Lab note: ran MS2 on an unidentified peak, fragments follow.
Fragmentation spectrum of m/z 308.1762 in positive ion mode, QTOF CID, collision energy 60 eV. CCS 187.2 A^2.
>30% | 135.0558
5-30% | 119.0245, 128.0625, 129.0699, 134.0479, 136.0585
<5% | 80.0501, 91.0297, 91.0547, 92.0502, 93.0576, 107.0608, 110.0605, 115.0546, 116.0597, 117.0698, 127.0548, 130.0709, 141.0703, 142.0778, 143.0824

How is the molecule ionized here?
[M+H]+
Q: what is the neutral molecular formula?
C19H21N3O
Write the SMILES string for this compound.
Cc1cc(NC(=O)N2CCC(=Cc3ccccc3)CC2)ccn1
Q: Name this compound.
N-(2-methylpyridin-4-yl)-4-(phenylmethylidene)piperidine-1-carboxamide
